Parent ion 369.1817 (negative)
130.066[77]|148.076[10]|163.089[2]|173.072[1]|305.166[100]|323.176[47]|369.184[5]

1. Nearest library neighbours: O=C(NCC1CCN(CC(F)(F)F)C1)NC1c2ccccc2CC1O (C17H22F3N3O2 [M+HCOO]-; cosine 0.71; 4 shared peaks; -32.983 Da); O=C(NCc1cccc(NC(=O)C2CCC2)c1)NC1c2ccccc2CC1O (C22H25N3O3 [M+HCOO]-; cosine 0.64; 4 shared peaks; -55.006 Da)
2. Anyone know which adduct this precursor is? [M+HCOO]-
3. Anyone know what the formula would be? C20H24N2O2
4. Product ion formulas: 323.176 C20H23N2O2-; 305.166 C20H21N2O-; 148.076 C9H10NO-; 130.066 C9H8N-
5. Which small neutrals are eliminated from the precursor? CH2O2 (formic acid from the adduct) to 323.176
6. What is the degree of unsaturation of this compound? 10
7. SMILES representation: Cc1ccc(CCNC(=O)NC2c3ccccc3CC2O)c(C)c1
8. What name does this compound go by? 1-[2-(2,4-dimethylphenyl)ethyl]-3-[(1S,2R)-2-hydroxy-2,3-dihydro-1H-inden-1-yl]urea
9. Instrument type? Bruker timsTOF Pro 2
10. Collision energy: 20 eV
11. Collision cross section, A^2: 196.0
